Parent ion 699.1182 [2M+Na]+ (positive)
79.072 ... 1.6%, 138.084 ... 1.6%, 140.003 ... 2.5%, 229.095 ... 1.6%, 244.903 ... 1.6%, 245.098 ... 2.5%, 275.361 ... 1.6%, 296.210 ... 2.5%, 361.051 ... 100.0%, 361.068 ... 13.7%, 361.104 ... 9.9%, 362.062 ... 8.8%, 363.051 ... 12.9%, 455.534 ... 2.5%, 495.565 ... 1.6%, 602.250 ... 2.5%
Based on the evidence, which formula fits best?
C16H13ClF2N2O2
MS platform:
Bruker timsTOF Pro 2
CE:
40 eV
CCS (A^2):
236.5
